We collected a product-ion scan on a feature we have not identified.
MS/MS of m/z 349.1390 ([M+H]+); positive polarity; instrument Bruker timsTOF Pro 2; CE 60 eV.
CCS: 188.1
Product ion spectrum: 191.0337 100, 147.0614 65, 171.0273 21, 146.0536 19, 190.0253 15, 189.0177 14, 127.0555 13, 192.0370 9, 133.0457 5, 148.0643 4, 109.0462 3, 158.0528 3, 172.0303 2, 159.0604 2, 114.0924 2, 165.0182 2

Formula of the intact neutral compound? C18H21FN2O2S
Translate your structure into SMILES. O=C(CN1CCCC(O)C1)NC(c1ccc(F)cc1)c1cccs1
